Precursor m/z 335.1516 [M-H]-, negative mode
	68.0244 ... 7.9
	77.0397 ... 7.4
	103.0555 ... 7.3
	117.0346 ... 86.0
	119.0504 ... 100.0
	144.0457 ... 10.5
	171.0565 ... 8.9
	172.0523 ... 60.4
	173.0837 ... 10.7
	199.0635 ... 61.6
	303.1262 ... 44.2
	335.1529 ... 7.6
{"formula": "C19H20N4O2", "fragments": "199.0635 C10H7N4O-; 119.0504 C8H7O-; 117.0346 C8H5O-", "groups": "amide; methoxy; benzene ring", "smiles": "COC(C)(C(=O)Nc1cccc(Cn2cncn2)c1)c1ccccc1", "name": "2-methoxy-2-phenyl-N-{3-[(1H-1,2,4-triazol-1-yl)methyl]phenyl}propanamide", "instrument": "Bruker timsTOF Pro 2", "collision_energy": "40 eV", "ccs": "187.2"}
